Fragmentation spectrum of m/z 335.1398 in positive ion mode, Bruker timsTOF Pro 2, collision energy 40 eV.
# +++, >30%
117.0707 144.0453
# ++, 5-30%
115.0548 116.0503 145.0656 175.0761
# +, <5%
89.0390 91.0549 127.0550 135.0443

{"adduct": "[M+H]+", "formula": "C20H18N2O3", "smiles": "O1COc2cc(C3CCCN3C(=O)c3cccc(CC#N)c3)ccc21"}
